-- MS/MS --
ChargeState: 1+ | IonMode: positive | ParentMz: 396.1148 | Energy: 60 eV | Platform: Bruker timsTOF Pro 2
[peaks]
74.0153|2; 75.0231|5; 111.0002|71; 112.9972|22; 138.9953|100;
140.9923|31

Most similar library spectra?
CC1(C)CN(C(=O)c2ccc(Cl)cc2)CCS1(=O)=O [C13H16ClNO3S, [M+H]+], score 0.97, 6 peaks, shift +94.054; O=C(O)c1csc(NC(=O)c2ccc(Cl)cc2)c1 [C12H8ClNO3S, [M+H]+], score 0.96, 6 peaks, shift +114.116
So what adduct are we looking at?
[M+H]+
Give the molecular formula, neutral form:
C18H22ClN3O3S
Which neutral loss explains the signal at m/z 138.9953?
C13H20ClNO2
Give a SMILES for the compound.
N#CC1CCN(S(=O)(=O)C2CCCN(C(=O)c3cccc(Cl)c3)C2)CC1
